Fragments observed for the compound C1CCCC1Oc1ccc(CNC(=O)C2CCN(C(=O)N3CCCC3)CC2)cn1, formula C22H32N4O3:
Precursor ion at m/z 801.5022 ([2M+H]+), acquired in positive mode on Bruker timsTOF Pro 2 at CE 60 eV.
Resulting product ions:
Mass,RA,Ion
98.0610,0.12,C5H8NO+
108.0450,0.13,C6H6NO+
111.0931,0.11,C6H11N2+
112.0773,0.44,C6H10NO+
155.0837,0.04,
209.1315,0.04,
218.1302,0.05,C12H16N3O+
226.1558,0.25,C11H20N3O2+
262.1209,0.12,
333.1925,1.00,C17H25N4O3+
334.1913,0.09,
